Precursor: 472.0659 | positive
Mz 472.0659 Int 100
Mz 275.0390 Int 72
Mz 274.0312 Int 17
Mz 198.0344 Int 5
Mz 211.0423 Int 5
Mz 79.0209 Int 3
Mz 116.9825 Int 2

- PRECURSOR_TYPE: [M+H]+
- Proposed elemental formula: C21H17F4NO3S2
- What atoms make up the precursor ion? C21H18F4NO3S2+
- Resolved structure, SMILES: Cc1cc(SCc2sc(-c3ccc(C(F)(F)F)c(F)c3)nc2C)ccc1OCC(=O)O
- Instrument: Orbitrap ID-X
- CE: NCE 20
